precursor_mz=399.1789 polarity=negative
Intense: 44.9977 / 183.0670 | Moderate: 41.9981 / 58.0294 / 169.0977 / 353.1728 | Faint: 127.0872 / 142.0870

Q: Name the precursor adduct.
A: [M+HCOO]-
Q: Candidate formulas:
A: C18H22N6O2 (+0.8 ppm), C13H25F3N6S (-1.8 ppm), C15H26ClF3N4 (+2.5 ppm), C17H26N2O6 (+4.5 ppm); 27 CHNOPSFCl formulas within 5 ppm
Q: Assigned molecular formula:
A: C18H22N6O2
Q: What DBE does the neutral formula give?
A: 11
Q: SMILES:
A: C(CC(C)C)(NC(C)=O)c1nc(Cc2nncn2-c2ccccc2)no1
Q: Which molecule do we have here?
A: N-[(1S)-3-methyl-1-{3-[(4-phenyl-4H-1,2,4-triazol-3-yl)methyl]-1,2,4-oxadiazol-5-yl}butyl]acetamide
Q: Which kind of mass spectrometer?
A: Orbitrap ID-X
Q: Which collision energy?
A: NCE 20%
